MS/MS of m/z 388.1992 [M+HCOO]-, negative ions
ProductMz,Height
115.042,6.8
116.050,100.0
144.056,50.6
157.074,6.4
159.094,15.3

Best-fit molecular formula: C18H25N5O2
Precursor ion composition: C19H26N5O4-
Note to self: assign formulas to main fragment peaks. 159.094 C10H11N2-, 144.056 C8H6N3-, 116.050 C8H6N-
Please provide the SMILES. COCC1(CNC(=O)NC(C)c2ccc(-n3ccnn3)cc2)CCC1
MS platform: Bruker timsTOF Pro 2
CE: 60 eV
CCS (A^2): 200.1
